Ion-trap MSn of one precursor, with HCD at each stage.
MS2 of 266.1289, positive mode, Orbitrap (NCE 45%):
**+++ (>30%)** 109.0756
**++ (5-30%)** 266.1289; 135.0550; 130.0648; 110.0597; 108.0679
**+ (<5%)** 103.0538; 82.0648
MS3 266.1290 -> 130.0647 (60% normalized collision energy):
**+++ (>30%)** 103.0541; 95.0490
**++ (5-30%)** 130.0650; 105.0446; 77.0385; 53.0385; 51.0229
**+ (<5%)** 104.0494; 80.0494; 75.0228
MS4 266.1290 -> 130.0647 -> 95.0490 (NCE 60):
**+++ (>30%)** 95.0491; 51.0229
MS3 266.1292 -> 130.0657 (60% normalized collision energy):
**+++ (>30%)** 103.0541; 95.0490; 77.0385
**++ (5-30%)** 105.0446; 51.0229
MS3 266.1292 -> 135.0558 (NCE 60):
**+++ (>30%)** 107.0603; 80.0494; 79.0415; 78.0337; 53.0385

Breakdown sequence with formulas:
C16H16N3O+ -(C7H8N2O)-> C9H8N+
C16H16N3O+ -(C7H8N2O)-> C9H8N+
C16H16N3O+ -(C9H9N)-> C7H7N2O+
1. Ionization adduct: [M+H]+
2. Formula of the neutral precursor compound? C16H15N3O
3. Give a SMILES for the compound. Cc1ccncc1NC(=O)C(C)c1cccc(C#N)c1
